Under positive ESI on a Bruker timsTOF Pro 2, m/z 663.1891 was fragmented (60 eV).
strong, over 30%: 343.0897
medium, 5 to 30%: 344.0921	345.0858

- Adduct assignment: [2M+Na]+
- State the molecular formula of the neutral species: C16H17FN2O2S
